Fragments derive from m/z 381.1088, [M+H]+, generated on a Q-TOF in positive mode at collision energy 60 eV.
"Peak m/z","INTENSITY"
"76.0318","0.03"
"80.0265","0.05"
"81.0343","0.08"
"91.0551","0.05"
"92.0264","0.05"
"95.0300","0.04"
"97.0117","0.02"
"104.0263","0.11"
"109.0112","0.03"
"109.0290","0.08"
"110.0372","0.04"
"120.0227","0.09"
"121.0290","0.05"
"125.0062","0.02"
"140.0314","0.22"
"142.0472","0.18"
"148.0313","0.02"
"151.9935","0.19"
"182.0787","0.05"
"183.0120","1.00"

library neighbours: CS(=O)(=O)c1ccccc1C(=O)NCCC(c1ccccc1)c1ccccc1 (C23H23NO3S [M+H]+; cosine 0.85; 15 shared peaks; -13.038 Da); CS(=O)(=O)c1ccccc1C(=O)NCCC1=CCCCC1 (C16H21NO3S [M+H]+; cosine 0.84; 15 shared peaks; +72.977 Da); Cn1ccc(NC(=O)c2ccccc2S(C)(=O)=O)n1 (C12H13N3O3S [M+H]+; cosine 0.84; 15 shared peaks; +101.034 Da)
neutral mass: 380.1006
formula: C18H18F2N2O3S
fragments: 183.0120 C8H7O3S+, 142.0472 C7H6F2N+, 140.0314 C7H4F2N+
smiles: CS(=O)(=O)c1ccccc1C(=O)NC1CCN(c2c(F)cccc2F)C1
